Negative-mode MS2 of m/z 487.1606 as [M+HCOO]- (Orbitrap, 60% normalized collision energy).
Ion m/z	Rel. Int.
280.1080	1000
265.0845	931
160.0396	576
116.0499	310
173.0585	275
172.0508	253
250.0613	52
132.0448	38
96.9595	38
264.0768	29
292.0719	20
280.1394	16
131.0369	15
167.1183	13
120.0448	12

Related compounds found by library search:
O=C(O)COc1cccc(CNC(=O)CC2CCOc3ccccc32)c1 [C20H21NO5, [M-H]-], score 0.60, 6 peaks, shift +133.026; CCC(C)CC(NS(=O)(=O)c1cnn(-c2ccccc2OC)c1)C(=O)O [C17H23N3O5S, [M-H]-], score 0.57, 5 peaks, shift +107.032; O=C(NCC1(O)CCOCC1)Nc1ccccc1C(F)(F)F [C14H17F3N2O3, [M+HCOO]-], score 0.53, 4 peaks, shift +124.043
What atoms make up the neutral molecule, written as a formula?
C25H22N4O4
Interpreted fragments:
280.1080 C16H14N3O2-; 160.0396 C9H6NO2-; 116.0499 C8H6N-
Predicted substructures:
amide; methoxy; benzene ring; pyrimidine
Give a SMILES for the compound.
COc1ccc(-n2c(C)nc3ccc(NC(=O)CNC(=O)c4ccccc4)cc3c2=O)cc1
